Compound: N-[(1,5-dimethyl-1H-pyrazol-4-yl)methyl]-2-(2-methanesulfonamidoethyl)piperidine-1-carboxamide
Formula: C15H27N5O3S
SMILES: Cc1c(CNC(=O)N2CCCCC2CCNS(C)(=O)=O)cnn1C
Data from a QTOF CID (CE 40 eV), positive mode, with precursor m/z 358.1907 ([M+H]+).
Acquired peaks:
97.0768 525
108.0120 25
109.0769 601
112.0767 48
152.0830 84
155.1187 999
207.1171 183
233.0963 483
